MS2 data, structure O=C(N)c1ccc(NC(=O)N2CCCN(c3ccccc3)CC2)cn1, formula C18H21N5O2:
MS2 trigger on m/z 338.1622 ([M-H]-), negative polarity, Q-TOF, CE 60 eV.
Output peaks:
92.0511 100 C6H6N-
136.0512 51 C6H6N3O-
118.0657 37 C8H8N-
119.0246 29 C6H3N2O-
93.0459 23 C5H5N2-
116.0494 13 C8H6N-
70.0689 7
68.0502 4 C4H6N-
91.0302 3 C5H3N2-
117.0454 3
106.0662 2 C7H8N-
Ion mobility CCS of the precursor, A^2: 186.4
